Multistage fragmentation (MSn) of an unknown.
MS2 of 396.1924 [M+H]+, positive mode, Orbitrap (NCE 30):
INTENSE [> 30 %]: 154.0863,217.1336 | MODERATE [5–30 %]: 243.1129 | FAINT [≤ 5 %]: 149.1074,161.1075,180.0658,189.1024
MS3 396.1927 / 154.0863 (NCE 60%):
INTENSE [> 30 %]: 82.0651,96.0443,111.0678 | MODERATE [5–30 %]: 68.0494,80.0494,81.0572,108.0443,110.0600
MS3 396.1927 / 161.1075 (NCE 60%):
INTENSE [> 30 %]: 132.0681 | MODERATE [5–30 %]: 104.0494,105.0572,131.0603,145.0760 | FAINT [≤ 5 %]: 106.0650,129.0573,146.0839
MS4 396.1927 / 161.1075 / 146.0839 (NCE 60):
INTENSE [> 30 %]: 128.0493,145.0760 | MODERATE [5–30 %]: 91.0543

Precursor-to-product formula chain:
C22H26N3O4+, minus C14H14N2O2 gives C8H12NO2+
C22H26N3O4+, minus C12H13NO4 gives C10H13N2+, minus CH3 gives C9H10N2+
Q: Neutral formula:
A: C22H25N3O4
Q: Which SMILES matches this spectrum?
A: COc1cc(NC(=O)Nc2ccc3c(c2)CCCN3C(=O)C2CC2)cc(OC)c1
